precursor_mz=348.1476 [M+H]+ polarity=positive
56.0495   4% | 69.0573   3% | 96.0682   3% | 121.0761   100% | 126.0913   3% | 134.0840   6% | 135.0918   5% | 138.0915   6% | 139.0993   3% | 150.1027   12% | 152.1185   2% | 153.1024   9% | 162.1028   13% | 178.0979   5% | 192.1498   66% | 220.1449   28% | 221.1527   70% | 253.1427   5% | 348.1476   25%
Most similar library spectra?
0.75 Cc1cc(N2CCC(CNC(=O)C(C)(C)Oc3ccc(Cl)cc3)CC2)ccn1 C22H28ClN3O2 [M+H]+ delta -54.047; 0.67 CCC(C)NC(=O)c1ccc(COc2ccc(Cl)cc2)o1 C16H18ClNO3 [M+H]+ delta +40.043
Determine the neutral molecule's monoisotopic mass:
347.1401
Candidate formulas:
C9H24ClFN7O2P (+0.5 ppm), C18H22ClN3O2 (+0.8 ppm), C13H23Cl2N7 (+3.2 ppm), C14H20F3N5S (+3.4 ppm), C10H20F3N5O5 (-3.8 ppm); 29 CHNOPSFCl formulas within 5 ppm
Which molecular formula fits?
C18H22ClN3O2
Exercise: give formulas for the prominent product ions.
220.1449 C12H18N3O+; 192.1498 C11H18N3+; 121.0761 C7H9N2+
Structural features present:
amide; benzene ring; pyrazole; aryl chloride
Name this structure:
2-(4-chlorophenoxy)-2-methyl-1-{3-[(4-methyl-1H-pyrazol-1-yl)methyl]azetidin-1-yl}propan-1-one
Assigned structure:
Cc1cnn(CC2CN(C(=O)C(C)(C)Oc3ccc(Cl)cc3)C2)c1
Instrument:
Orbitrap ID-X
Energy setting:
30% (normalized)
